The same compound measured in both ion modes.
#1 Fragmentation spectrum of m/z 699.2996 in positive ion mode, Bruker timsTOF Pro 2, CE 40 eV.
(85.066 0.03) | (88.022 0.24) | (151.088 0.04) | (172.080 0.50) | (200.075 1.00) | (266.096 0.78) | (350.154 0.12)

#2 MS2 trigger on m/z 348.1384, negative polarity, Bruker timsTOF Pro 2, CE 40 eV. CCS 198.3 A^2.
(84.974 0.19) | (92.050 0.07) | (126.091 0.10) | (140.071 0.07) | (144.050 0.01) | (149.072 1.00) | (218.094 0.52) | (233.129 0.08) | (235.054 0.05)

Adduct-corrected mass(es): 349.1462 from 699.2996 as [2M+H]+; 349.1457 from 348.1384 as [M-H]-.
1. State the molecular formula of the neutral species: C17H23N3O3S
2. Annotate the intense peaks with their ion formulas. from the [M-H]- precursor, 233.129 C13H17N2O2-, 218.094 C11H12N3O2-, 149.072 C8H9N2O-, 126.091 C7H12NO-, 84.974 C3HOS-
3. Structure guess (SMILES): CCC(C)C(=O)N1CSCC1C(=O)Nc1ccc(C(=O)NC)cc1
